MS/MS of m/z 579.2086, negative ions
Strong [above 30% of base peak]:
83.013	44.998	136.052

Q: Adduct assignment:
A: [M+HCOO]-
Q: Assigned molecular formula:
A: C27H34O11
Q: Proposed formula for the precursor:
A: C28H35O13-
Q: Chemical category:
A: Lignan glycosides
Q: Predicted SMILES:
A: COc1ccc(CC2C(=O)OCC2Cc2ccc(OC3OC(CO)C(O)C(O)C3O)c(OC)c2)cc1OC
Q: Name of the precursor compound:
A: Styraxlignolide f
Q: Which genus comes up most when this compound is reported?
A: Styrax
Q: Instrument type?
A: Orbitrap ID-X
Q: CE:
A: 60% (normalized)
